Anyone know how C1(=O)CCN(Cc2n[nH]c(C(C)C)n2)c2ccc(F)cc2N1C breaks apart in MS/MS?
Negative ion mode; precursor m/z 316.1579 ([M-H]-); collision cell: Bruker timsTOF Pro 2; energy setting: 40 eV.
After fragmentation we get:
95.030 3 C6H4F-
120.025 5 C7H3FN-
123.080 4
135.036 8 C7H4FN2-
139.068 8 C7H8FN2-
147.036 2 C8H4FN2-
149.052 82 C8H6FN2-
150.024 3
151.068 21 C8H8FN2-
163.031 4 C8H4FN2O-
165.046 24 C8H6FN2O-
173.052 79 C10H6FN2-
175.068 100 C10H8FN2-
178.054 4
193.078 92 C10H10FN2O-
Ion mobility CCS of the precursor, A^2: 178.9
